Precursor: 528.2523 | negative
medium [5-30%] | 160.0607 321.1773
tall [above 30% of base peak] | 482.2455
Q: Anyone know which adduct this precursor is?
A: [M+HCOO]-
Q: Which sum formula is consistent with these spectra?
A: C18H37N5O10
Q: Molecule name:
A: bekanamycin
Q: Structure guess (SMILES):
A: NCC1OC(OC2C(N)CC(N)C(OC3OC(CO)C(O)C(N)C3O)C2O)C(N)C(O)C1O
Q: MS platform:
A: Orbitrap ID-X
Q: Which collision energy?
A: NCE 20%
